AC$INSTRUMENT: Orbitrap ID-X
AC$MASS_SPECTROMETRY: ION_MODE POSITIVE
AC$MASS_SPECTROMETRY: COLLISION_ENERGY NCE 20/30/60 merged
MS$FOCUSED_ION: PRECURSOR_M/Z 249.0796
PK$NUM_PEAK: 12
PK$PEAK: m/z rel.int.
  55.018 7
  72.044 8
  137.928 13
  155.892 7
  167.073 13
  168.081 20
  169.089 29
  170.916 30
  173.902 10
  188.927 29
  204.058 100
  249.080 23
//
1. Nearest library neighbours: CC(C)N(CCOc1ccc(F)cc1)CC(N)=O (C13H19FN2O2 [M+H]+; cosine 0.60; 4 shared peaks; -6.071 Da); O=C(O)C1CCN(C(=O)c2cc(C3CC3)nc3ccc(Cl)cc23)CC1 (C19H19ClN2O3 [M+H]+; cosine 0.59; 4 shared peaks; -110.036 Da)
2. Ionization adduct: [M+H]+
3. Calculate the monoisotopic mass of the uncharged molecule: 248.0716
4. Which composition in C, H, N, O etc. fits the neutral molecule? C13H13ClN2O
5. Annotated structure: NC(=O)C1CCCc2c1[nH]c1ccc(Cl)cc21
